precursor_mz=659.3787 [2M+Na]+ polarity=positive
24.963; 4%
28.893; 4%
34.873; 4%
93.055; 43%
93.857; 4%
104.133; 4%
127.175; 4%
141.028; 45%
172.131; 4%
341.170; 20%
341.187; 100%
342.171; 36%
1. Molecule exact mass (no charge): 318.1943
2. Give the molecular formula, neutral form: C18H26N2O3
3. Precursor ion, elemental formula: C36H52N4NaO6+
4. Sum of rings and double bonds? 7
5. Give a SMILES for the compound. CCCOc1ccc(CNC(=O)N2CCC23CCOC3)c(C)c1
6. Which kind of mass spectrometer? Bruker timsTOF Pro 2
7. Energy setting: 60 eV
8. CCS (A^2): 246.5
